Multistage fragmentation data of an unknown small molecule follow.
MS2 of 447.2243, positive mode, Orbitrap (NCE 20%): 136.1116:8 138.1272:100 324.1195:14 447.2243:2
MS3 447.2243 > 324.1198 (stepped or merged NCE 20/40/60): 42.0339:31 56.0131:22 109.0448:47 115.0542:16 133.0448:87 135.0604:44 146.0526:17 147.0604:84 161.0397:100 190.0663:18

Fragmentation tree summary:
C28H29F2N2O+ -(C8H13N)-> C20H16F2NO+
Adduct: [M+H-H2O]+
Formula: C28H30F2N2O2
Smiles: CC1(C)C(CN2CC(=Cc3ccc(F)cc3)C(=O)C(=Cc3ccc(F)cc3)C2)=CC(C)(C)N1O
